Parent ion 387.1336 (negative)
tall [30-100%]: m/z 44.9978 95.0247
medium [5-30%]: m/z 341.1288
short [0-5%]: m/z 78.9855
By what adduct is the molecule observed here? [M+HCOO]-. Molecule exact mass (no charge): 342.1362. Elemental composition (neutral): C14H22N4O4S. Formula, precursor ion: C15H23N4O6S-. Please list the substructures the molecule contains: amide; sulfonamide; pyrimidine. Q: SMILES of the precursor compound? CN(CC(=O)NC1CCC(Oc2ncccn2)CC1)S(C)(=O)=O. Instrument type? Orbitrap ID-X. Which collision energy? NCE 20.
